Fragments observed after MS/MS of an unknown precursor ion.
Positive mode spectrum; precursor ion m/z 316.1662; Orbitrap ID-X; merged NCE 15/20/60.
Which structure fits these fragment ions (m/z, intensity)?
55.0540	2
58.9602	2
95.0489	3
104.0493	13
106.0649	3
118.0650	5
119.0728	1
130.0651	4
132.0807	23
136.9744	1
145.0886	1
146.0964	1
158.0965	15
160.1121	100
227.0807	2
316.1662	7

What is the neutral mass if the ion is [M+H]+? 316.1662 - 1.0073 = 315.1589 Da.
Within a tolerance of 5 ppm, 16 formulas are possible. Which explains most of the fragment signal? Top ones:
C14H22FN3O4 -1.6 ppm, 87%
C17H21N3O3 +2.0 ppm, 98%
C15H23F2N3S +2.7 ppm, 96%
C15H26NO4P -3.2 ppm, 87%
C12H22ClN7O +4.7 ppm, 88%
Since C17H21N3O3 explains more fragment intensity than any rival, it was chosen (+2.0 ppm, RDBE 9).
Working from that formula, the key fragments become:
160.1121 C11H14N+, loss of C6H8N2O3
158.0965 C11H12N+, loss of C6H10N2O3
132.0807 C9H10N+, loss of C8H12N2O3
130.0651 C9H8N+, loss of C8H14N2O3
118.0650 C8H8N+, loss of C9H14N2O3
104.0493 C7H6N+, loss of C10H16N2O3
Structural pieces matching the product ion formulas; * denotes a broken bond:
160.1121 *C1CCCN(c2ccccc2)C1
158.0965 *C1CCCN(c2ccccc2)C1
The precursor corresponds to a C17H21N3O3 species with structure N(C)(Cc1nc(C(=O)O)co1)C1CCCN(c2ccccc2)C1.
Mirror-image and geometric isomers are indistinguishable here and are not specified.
